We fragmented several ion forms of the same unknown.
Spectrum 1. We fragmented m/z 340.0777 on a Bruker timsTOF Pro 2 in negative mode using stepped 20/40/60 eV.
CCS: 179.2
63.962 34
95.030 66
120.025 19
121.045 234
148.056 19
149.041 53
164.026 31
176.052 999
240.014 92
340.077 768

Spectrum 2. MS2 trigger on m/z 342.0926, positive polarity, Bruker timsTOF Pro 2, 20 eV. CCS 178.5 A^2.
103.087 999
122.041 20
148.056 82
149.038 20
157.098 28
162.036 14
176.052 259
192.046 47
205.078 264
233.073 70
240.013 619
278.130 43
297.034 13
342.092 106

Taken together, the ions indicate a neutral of 341.0850 from 340.0777 as [M-H]-, 341.0853 from 342.0926 as [M+H]+.
1. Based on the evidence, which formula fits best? C14H16FN3O4S
2. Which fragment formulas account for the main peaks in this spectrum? from the [M-H]- precursor, 240.014 C10H7FNO3S-; 176.052 C10H7FNO-; 95.030 C6H4F-; 63.962 O2S-
3. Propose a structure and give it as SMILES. CN(C)C(=O)CNS(=O)(=O)Cc1cc(-c2ccc(F)cc2)no1
